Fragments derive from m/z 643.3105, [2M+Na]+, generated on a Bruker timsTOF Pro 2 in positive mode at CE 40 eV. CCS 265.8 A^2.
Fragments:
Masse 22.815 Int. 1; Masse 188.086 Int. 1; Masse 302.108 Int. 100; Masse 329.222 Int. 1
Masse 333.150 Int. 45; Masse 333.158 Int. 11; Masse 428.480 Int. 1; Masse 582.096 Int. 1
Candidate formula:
C12H21F3N4O2
Please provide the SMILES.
FC(F)(F)CN1CCN(CC(=O)NC(=O)NC)C(C)(C)C1
